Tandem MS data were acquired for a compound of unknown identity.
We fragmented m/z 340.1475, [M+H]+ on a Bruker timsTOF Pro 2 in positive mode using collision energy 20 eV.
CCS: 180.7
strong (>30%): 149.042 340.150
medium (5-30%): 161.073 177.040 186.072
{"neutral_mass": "339.1405", "precursor_ion": "C19H22N3OS+", "fragments": "177.040 C10H9OS+; 149.042 C9H9S+", "formula": "C19H21N3OS", "rdbe": "11", "groups": "amide, thioether, benzene ring, piperidine, pyrimidine", "smiles": "O=C(C1CCSc2ccccc21)N1CCC(c2ccncn2)CC1"}
